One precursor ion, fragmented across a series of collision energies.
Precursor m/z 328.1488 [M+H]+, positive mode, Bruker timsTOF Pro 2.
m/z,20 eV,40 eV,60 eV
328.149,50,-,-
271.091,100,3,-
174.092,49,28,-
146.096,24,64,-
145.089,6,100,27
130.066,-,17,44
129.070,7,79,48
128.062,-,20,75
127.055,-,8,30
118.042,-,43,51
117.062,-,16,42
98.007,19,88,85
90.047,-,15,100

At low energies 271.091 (C15H15N2OS+) dominates the spectrum; 90.047 (C7H6+) does so at high energies.
Note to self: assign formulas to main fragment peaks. 271.091 C15H15N2OS+; 174.092 C11H12NO+; 146.096 C10H12N+; 145.089 C10H11N+; 130.066 C9H8N+; 129.070 C10H9+; 128.062 C10H8+; 127.055 C10H7+. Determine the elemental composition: C18H21N3OS. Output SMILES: O=C(NC1CC1)c1ccc(CN(Cc2cncs2)C2CC2)cc1.
